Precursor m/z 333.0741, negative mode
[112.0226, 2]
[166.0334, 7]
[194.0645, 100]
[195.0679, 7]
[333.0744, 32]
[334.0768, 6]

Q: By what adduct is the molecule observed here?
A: [M-H]-
Q: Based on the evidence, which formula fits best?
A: C16H18N2O2S2
Q: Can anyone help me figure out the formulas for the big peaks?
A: 194.0645 C10H12NOS-; 166.0334 C8H8NOS-
Q: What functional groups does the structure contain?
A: amide; thiophene
Q: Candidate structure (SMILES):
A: O=C(NCc1ccsc1)C1(C(=O)NCc2ccsc2)CCC1
Q: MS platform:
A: Bruker timsTOF Pro 2
Q: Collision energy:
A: 20 eV
Q: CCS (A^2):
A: 181.0
